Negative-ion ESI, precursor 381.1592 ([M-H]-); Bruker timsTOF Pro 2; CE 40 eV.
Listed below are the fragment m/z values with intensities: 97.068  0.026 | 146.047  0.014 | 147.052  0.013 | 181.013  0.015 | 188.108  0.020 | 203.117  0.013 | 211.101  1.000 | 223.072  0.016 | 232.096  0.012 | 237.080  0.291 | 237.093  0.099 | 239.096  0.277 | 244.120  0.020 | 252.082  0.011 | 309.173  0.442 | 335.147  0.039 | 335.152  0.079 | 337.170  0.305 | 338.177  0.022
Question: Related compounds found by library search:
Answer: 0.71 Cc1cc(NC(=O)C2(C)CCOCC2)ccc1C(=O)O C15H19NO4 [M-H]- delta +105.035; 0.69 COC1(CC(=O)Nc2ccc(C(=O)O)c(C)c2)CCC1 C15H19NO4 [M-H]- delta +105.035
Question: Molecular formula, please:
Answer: C19H27ClN2O4
Question: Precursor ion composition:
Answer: C19H26ClN2O4-
Question: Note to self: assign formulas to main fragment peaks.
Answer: 337.170 C18H26ClN2O2-; 335.152 C18H24ClN2O2-; 309.173 C17H26ClN2O-; 239.096 C12H16ClN2O-; 237.080 C12H14ClN2O-; 211.101 C11H16ClN2-
Question: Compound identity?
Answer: 2-[N-(butan-2-yl)-1-[2-chloro-5-(3,3-dimethylbutanamido)phenyl]formamido]acetic acid
Question: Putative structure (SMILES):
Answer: CCC(C)N(CC(=O)O)C(=O)c1cc(NC(=O)CC(C)(C)C)ccc1Cl
